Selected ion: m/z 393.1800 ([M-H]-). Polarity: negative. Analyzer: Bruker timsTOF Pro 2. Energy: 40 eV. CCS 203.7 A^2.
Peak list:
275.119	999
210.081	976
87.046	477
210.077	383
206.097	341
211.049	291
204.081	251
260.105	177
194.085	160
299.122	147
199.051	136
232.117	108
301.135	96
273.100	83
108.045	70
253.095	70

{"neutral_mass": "394.1893", "precursor_ion": "C23H25N2O4-", "fragments": "301.135 C20H17N2O-; 275.119 C18H15N2O-; 210.081 C13H10N2O-; 206.097 C15H12N-; 204.081 C15H10N-; 199.051 C11H7N2O2-; 108.045 C6H6NO-; 87.046 C4H7O2-", "formula": "C23H26N2O4", "rdbe": "12", "groups": "amide, alcohol, methoxy, benzene ring, indole", "smiles": "COCC1(O)CCOCC1NC(=O)c1cn(Cc2ccccc2)c2ccccc12", "name": "1-benzyl-N-[4-hydroxy-4-(methoxymethyl)oxan-3-yl]-1H-indole-3-carboxamide"}
